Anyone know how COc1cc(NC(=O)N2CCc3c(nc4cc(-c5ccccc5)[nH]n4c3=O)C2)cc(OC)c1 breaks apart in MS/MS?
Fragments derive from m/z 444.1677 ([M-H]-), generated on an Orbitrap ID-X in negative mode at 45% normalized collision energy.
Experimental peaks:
m/z 265.109 1.00 = C15H13N4O-, 142.006 0.44, 208.076 0.05, 237.103 0.03 = C15H13N2O-
